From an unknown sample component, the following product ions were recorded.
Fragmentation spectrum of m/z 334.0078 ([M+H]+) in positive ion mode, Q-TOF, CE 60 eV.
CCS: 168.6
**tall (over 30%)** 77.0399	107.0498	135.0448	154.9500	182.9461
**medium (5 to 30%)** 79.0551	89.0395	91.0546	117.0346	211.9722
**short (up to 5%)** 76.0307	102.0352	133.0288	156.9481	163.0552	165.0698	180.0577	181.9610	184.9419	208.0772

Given [M+H]+, one obtains M = 334.0078 - 1.0073 = 333.0005 Da.
The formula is C15H12BrNO3 (+1.4 ppm, RDBE 10).
Explained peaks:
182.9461 C7H4BrO+, loss of C8H9NO2
154.9500 C6H4Br+, loss of C9H9NO3
135.0448 C8H7O2+, loss of C7H6BrNO
107.0498 C7H7O+, loss of C8H6BrNO2
89.0395 C7H5+, loss of C8H8BrNO3
79.0551 C6H7+, loss of C9H6BrNO3
77.0399 C6H5+, loss of C9H8BrNO3; phenyl
Verdict: O=C(O)c1cccc(CNC(=O)c2ccccc2Br)c1 (formula C15H12BrNO3).
